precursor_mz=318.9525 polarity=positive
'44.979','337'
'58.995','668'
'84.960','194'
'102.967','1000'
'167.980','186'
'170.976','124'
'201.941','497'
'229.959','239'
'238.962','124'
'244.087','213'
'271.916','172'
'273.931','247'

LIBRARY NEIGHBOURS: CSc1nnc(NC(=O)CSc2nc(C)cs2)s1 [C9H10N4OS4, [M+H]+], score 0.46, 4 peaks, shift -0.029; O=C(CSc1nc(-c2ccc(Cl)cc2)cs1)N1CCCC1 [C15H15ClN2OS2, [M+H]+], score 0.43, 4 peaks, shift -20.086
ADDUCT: [M+H]+
CANDIDATE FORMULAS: C16H2Cl2F2O (+0.5 ppm), C11H8Cl2N2OS2 (-0.9 ppm), C6H2ClF3N4O4S (+4.7 ppm), C12H3ClN4OS2 (+4.9 ppm); 26 CHNOPSFCl formulas within 5 ppm
FORMULA: C11H8Cl2N2OS2
GROUPS: amide, thioether, benzene ring, thiazole, aryl chloride
SMILES: c1(-c2csc(SCC(N)=O)n2)ccc(Cl)cc1Cl
INSTRUMENT: Orbitrap ID-X
COLLISION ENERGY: NCE 60%
